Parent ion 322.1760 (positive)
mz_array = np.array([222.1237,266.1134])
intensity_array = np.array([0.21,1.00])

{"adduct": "[M+H]+", "formula": "C16H23N3O4", "rdbe": "7", "smiles": "COC(=O)c1ccc(N2CCC(NC(=O)OC(C)(C)C)C2)nc1", "instrument": "Orbitrap ID-X", "collision_energy": "NCE 20%"}
